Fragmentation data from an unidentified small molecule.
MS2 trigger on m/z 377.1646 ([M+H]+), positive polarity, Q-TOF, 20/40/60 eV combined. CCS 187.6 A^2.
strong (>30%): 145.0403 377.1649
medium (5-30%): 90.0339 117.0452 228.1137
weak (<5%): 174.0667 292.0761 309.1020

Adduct [M+H]+ -> M = 377.1646 - 1.0073 = 376.1573 Da
Formula: C18H24N4O3S, +1.1 ppm, RDBE 9 (one of 98 candidates at 10 ppm).
Key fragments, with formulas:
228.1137 C13H14N3O+, loss of C5H11NO2S
145.0403 C8H5N2O+, loss of C10H20N2O2S
117.0452 C7H5N2+, loss of C11H20N2O3S
90.0339 C6H4N+, loss of C12H21N3O3S
Each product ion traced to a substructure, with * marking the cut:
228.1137 *C1CCCN(C(=O)c2cn3ccccc3n2)C1
145.0403 *C(=O)c1cn2ccccc2n1
117.0452 *c1cn2ccccc2n1
The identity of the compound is O=C(c1cn2ccccc2n1)N1CCCC(S(=O)(=O)NC2CCCC2)C1, formula C18H24N4O3S.
